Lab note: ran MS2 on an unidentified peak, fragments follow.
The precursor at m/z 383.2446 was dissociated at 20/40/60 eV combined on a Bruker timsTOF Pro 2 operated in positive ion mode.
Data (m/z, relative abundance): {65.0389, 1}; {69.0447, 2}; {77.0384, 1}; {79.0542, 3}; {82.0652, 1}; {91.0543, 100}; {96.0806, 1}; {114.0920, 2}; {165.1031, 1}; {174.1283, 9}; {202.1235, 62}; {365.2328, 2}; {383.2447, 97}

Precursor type [M+H]+; M(neutral) = 383.2446 - 1.0073 = 382.2373 Da.
42 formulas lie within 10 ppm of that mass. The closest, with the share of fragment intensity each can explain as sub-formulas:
C22H30N4O2 +1.2 ppm, 100%
C19H31FN4O3 -1.8 ppm, 100%
C20H35N2O3P -3.2 ppm, 100%
Explained-intensity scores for C22H30N4O2 and C19H31FN4O3 are indistinguishable; the molecular formula is C22H30N4O2 (+1.2 ppm, RDBE 10).
Interpretation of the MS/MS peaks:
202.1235 C13H16NO+, loss of C9H15N3O
174.1283 C12H16N+, loss of C10H15N3O2
91.0543 C7H7+, loss of C15H24N4O2; benzyl/tropylium
Spectrum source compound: O=C(NC1CC(Cn2cccn2)CC1O)C1CCN(Cc2ccccc2)CC1, C22H30N4O2.
